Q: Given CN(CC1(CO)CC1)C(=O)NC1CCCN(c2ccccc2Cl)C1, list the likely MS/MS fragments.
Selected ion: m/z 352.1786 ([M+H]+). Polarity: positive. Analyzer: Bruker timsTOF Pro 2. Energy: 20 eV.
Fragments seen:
352.179 23 C18H27ClN3O2+
334.169 4 C18H25ClN3O+
237.080 100 C12H14ClN2O+
194.074 9 C11H13ClN+
116.107 7 C6H14NO+
Collision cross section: 181.6
